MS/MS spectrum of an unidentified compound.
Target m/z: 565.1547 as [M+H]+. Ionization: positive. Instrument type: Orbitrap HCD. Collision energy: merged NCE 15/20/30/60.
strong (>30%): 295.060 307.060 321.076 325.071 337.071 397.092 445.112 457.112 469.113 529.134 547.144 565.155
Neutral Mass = 564.1479
Precursor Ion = C26H29O14+
Fragments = 547.144 C26H27O13+, 325.071 C18H13O6+, 295.060 C17H11O5+
Neutral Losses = H2O (water) to 547.144
Formula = C26H28O14
Rdbe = 13
Class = Flavonoid glycosides
Np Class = Shikimates and Phenylpropanoids; Flavonoids; Flavones
Groups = phenol, alcohol, benzene ring
Name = Vicenin 3
Smiles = C1(c2c(O)c(C3OC(CO)C(O)C(O)C3O)c(O)c3c(=O)cc(-c4ccc(O)cc4)oc23)OCC(O)C(O)C1O
